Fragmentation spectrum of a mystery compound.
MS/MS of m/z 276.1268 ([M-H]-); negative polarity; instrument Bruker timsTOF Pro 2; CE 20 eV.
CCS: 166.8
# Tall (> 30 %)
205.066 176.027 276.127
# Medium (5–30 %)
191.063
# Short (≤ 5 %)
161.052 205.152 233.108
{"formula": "C13H16FN5O", "name": "N-{3-fluoro-4-[1-(propan-2-yl)-1H-1,2,3,4-tetrazol-5-yl]phenyl}propanamide", "smiles": "CCC(=O)Nc1ccc(-c2nnnn2C(C)C)c(F)c1"}
